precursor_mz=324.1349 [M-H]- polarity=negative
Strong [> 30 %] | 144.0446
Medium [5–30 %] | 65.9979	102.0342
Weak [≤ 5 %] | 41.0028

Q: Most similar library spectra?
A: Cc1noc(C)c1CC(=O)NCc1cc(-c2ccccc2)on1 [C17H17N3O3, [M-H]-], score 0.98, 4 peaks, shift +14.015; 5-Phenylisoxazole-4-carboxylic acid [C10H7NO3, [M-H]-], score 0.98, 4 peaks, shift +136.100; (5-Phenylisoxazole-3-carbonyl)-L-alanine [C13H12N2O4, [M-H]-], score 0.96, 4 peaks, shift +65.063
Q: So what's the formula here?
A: C18H19N3O3
Q: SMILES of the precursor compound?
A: Cn1cccc1C(O)CCNC(=O)c1cc(-c2ccccc2)on1
Q: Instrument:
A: Orbitrap ID-X
Q: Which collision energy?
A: merged NCE 15/20/60
